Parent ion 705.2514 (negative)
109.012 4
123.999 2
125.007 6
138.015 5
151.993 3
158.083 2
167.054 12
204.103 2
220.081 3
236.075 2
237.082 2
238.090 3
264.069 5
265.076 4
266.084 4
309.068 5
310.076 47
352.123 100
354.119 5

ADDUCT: [2M-H]-
FORMULA: C17H23NO5S
SMILES: CC(C)S(=O)c1ccc(C(=O)N(CC(=O)O)C2CCOCC2)cc1
INSTRUMENT: Bruker timsTOF Pro 2
COLLISION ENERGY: 20/40/60 eV combined
CCS: 260.7
